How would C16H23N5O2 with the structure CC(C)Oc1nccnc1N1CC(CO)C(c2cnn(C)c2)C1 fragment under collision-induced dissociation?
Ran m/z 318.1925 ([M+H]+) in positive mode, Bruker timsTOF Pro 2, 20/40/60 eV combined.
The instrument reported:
strong [30-100%]: 124.051 [C5H6N3O+],276.146 [C13H18N5O2+]. medium [5-30%]: 95.061 [C5H7N2+],97.040 [C4H5N2O+],121.076 [C7H9N2+],135.092 [C8H11N2+],147.092 [C9H11N2+],153.103 [C8H13N2O+],318.193 [C16H24N5O2+]. weak [0-5%]: 69.045 [C3H5N2+],79.030 [C4H3N2+],194.093 [C9H12N3O2+].
CCS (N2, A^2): 181.0
